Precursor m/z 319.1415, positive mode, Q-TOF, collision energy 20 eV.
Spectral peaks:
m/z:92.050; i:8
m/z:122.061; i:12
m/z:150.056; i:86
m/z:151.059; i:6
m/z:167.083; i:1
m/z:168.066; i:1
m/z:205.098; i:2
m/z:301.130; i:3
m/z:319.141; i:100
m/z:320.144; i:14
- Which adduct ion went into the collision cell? [M+H]+
- Proposed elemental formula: C15H18N4O4
- Proposed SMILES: COc1cc(C)cnc1C(=O)NC1COCC1Oc1cn[nH]c1
